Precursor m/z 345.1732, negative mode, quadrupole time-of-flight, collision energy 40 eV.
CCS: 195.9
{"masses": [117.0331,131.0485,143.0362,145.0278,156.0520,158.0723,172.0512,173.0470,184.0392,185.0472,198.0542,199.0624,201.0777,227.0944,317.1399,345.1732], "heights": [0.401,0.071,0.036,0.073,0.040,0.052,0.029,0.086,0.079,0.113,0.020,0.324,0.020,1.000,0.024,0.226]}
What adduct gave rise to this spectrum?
[M-H]-
Neutral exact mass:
346.1794
Precursor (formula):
C21H21N4O-
MS2 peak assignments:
227.0944 C12H11N4O-; 199.0624 C10H7N4O-; 185.0472 C9H5N4O-; 184.0392 C9H4N4O-; 173.0470 C8H5N4O-; 145.0278 C7H3N3O-; 143.0362 C7H3N4-; 117.0331 C8H5O-
Ion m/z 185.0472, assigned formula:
C9H5N4O-
Product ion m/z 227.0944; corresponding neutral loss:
C9H10
What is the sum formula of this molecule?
C21H22N4O
Rings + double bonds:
13
Which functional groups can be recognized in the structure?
amide, benzene ring, pyridine, pyrazole
Give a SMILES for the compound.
Cc1ccccc1C1CC(N(C(=O)c2cnc3cn[nH]c3c2)C2CC2)C1
